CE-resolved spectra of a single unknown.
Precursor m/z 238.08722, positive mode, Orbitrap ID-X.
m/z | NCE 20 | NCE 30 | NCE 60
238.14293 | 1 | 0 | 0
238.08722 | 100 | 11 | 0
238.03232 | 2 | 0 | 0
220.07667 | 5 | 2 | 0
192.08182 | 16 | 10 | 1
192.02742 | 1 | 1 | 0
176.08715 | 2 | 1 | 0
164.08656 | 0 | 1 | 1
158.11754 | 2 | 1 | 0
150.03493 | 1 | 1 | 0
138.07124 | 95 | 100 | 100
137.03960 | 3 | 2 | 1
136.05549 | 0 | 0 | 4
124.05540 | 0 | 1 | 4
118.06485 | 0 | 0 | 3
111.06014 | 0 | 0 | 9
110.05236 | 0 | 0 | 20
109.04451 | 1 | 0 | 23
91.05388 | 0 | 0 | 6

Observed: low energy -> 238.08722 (C12H13FNO3+) base peak; high energy -> 138.07124 (C8H9FN+) base peak.
Q: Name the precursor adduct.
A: [M+H]+
Q: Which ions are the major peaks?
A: 192.08182 C11H11FNO+; 138.07124 C8H9FN+; 110.05236 C7H7F+; 109.04451 C7H6F+
Q: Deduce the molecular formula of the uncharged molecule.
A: C12H12FNO3
Q: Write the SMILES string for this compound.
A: Cc1ccc(N2CC(C(=O)O)CC2=O)cc1F
Q: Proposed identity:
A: 1-(3-fluoro-4-methylphenyl)-5-oxopyrrolidine-3-carboxylic acid
